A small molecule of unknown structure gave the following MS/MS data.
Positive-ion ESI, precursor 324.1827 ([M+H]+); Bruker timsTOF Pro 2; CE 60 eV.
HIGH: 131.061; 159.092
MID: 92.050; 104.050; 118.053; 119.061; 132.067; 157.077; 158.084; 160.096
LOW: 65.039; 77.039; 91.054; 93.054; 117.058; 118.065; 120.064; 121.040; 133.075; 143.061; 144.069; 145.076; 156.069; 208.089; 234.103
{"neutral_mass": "323.1746", "formula": "C18H21N5O", "smiles": "CCNC(=O)c1ccc(NCCCc2nc3ccccc3[nH]2)nc1"}
